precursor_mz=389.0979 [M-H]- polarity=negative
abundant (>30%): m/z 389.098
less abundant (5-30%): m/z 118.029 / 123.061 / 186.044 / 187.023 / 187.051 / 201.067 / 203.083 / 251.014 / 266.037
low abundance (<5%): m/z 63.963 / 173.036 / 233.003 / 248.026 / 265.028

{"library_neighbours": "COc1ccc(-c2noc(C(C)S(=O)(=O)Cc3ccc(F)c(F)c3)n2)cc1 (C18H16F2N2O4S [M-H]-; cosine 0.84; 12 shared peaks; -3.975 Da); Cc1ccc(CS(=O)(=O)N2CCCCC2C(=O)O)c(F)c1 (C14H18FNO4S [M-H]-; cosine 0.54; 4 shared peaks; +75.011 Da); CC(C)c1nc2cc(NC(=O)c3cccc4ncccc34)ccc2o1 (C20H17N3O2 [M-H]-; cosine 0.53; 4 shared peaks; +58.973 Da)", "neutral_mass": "390.1050", "candidate_formulas": "C19H19FN2O4S (+0.6 ppm), C20H15FN6S (-2.9 ppm), C22H18F4S (-3.5 ppm), C14H15ClN10O2 (-4.2 ppm), C12H19ClF4N6S (+9.0 ppm); 169 CHNOPSFCl formulas within 10 ppm", "formula": "C19H19FN2O4S", "fragments": "203.083 C11H11N2O2-, 187.051 C10H7N2O2-, 187.023 C8H8FO2S-", "rdbe": "11", "smiles": "COc1ccc(-c2noc(C(C)S(=O)(=O)Cc3ccc(F)cc3C)n2)cc1", "name": "5-{1-[(4-fluoro-2-methylphenyl)methanesulfonyl]ethyl}-3-(4-methoxyphenyl)-1,2,4-oxadiazole", "instrument": "Bruker timsTOF Pro 2", "collision_energy": "20/40/60 eV combined", "ccs": "192.5"}
